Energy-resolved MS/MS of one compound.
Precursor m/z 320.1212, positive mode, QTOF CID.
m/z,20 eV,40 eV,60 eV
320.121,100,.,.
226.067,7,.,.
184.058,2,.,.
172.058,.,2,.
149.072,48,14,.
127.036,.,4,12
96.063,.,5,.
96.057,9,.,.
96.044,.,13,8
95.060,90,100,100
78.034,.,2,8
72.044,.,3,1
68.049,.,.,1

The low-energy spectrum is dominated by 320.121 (C16H16F2N3O2+), the high-energy spectrum by 95.060 (C5H7N2+).
{"adduct": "[M+H]+", "fragments": "127.036 C7H5F2+, 96.044 C5H6NO+, 95.060 C5H7N2+", "formula": "C16H15F2N3O2", "smiles": "O=C(Cc1cccc(F)c1F)NCCC(=O)Nc1ccncc1", "name": "3-[2-(2,3-difluorophenyl)acetamido]-N-(pyridin-4-yl)propanamide"}
